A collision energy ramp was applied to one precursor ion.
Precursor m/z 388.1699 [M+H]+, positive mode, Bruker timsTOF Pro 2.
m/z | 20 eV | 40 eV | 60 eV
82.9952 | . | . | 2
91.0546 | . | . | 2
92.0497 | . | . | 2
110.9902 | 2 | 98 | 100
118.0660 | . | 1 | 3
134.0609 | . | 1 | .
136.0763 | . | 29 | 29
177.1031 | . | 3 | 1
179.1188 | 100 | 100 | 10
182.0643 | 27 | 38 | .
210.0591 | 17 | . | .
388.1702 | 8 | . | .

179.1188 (C10H15N2O+) is most intense at low collision energy but is overtaken by 110.9902 (C5H3OS+) at high collision energy.
FORMULA	C20H25N3O3S
SMILES	CC(C)C(NC(=O)c1cccs1)C(=O)N1CCN(c2ccccc2O)CC1
